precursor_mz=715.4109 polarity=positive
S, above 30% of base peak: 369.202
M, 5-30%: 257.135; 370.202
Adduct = [2M+Na]+
Formula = C17H26N6O2
Fragments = 369.202 C17H26N6NaO2+
Instrument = Bruker timsTOF Pro 2
Collision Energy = 40 eV
Ccs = 275.6
